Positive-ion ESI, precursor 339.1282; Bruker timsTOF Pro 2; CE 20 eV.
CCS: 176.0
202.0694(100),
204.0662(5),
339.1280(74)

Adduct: [M+H]+
Neutral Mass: 338.1201
Candidate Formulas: C7H21ClF2N8OS (-1.9 ppm), C18H18N4OS (+2.3 ppm), C10H22N6O3S2 (+4.3 ppm), C10H17ClF2N8O (+8.1 ppm); 70 CHNOPSFCl formulas within 10 ppm
Formula: C18H18N4OS
Fragments: 202.0694 C12H12NS+
Smiles: Cc1cnc(C(=O)NCc2csc(CCc3ccccc3)n2)cn1
